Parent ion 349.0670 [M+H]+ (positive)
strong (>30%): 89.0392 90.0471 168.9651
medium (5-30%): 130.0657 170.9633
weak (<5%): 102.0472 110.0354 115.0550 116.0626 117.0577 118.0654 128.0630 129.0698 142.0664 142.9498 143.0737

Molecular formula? C15H17BrN4O
Ion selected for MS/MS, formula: C15H18BrN4O+
Functional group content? amide, benzene ring, aryl bromide
Assigned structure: Cc1n[nH]nc1C(=O)N(Cc1cccc(Br)c1)CC1CC1
Which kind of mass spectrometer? Bruker timsTOF Pro 2
Collision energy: 60 eV
Collision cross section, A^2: 172.9
